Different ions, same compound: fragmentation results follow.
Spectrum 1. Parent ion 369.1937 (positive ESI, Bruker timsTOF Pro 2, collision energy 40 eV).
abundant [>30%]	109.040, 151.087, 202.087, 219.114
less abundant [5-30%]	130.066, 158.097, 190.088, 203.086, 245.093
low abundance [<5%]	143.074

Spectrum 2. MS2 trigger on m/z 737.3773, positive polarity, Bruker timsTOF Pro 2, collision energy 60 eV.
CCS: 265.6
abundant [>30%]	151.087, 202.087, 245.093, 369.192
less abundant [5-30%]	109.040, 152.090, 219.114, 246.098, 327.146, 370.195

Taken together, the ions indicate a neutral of 368.1864 from 369.1937 as [M+H]+, 368.1850 from 737.3773 as [2M+H]+.
{"formula": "C20H24N4O3", "fragments": "from the [M+H]+ precursor, 219.114 C12H15N2O2+; 202.087 C12H12NO2+; 158.097 C11H12N+; 151.087 C8H11N2O+; 109.040 C5H5N2O+", "smiles": "Cc1c(C(=O)N2CCc3c(cccc3N3CCOC3=O)C2)cnn1C(C)C"}
